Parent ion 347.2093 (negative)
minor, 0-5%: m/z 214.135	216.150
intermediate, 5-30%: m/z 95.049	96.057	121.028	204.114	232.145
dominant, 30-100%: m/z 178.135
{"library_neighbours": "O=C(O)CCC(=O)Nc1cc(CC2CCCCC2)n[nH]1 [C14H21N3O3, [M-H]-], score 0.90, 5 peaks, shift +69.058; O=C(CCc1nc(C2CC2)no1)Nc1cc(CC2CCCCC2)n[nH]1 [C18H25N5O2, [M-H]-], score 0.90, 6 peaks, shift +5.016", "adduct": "[M-H]-", "formula": "C18H28N4O3", "fragments": "204.114 C11H14N3O-, 178.135 C10H16N3-, 96.057 C4H6N3-", "groups": "amide, morpholine, pyrazole", "smiles": "O=C(CCC(=O)N1CCOCC1)Nc1cc(CC2CCCCC2)n[nH]1", "instrument": "Bruker timsTOF Pro 2", "collision_energy": "60 eV", "ccs": "192.4"}
